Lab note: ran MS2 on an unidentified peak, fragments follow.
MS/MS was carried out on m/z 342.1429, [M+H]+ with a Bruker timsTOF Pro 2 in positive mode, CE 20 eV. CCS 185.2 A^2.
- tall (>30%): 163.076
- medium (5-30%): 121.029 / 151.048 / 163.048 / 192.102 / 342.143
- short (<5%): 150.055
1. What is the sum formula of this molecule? C16H18F3N3O2
2. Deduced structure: CC(C)Oc1ccc(C(=O)NCc2cnn(CC(F)(F)F)c2)cc1
